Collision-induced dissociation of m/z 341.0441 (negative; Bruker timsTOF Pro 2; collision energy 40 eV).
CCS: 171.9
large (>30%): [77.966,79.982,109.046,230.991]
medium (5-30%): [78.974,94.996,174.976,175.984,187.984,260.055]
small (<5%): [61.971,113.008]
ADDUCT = [M-H]-
FORMULA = C14H15FN2O3S2
SMILES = c1cc(CCNC(=O)Cc2cccc(F)c2)sc1S(N)(=O)=O
NAME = 2-(3-fluorophenyl)-N-[2-(5-sulfamoylthiophen-2-yl)ethyl]acetamide
